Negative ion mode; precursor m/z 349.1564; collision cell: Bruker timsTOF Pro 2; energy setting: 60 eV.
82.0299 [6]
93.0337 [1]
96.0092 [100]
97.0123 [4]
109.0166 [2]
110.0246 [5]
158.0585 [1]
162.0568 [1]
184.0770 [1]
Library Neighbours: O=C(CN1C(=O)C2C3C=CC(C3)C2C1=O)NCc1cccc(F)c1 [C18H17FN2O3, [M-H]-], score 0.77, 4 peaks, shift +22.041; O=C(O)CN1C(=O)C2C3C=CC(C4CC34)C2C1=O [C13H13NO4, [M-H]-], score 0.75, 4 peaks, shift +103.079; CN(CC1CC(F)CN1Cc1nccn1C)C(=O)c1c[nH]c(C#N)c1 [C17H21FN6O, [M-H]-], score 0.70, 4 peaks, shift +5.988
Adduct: [M-H]-
Neutral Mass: 350.1630
Formula: C21H22N2O3
Rdbe: 12
Smiles: O=C(CN1C(=O)C2C3C=CC(C3)C2C1=O)Nc1cccc2c1CCCC2
Name: 2-{3,5-dioxo-4-azatricyclo[5.2.1.0,2,6]dec-8-en-4-yl}-N-(5,6,7,8-tetrahydronaphthalen-1-yl)acetamide
